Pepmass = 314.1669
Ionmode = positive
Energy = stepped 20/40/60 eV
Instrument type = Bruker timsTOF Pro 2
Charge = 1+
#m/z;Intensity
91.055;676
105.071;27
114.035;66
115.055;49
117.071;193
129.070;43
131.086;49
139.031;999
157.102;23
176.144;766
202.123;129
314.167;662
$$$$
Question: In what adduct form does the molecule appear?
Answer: [M+H]+
Question: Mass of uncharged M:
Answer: 313.1590
Question: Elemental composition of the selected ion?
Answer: C18H21FN3O+
Question: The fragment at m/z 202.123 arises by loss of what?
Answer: C5H5FN2
Question: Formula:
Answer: C18H20FN3O
Question: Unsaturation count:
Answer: 10
Question: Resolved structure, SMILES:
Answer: O=C(Nc1ccncc1F)N1CCC(Cc2ccccc2)CC1
